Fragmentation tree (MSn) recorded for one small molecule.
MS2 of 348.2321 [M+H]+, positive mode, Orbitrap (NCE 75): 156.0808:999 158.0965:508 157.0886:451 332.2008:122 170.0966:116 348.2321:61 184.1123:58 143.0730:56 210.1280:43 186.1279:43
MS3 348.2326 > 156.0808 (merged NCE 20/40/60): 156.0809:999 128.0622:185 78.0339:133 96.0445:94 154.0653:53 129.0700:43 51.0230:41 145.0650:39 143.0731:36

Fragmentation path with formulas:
C24H30NO+ -(C13H20O)-> C11H10N+
What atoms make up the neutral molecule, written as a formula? C24H29NO
Predicted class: Androstane steroids
Any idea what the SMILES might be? C12CCC3=CC(=O)CCC3(C)C1CCC1(C)C(c3cccnc3)=CCC21
